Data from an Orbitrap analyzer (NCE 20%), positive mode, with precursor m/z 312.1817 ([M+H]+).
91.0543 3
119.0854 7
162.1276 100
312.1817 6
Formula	C17H21N5O
Fragments	162.1276 C11H16N+; 119.0854 C9H11+
Diagnostic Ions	91.0543 = benzyl/tropylium
Groups	tertiary amine, benzene ring
Smiles	CC(CN(C)Cc1nnc2c(=O)n(C)ccn12)c1ccccc1
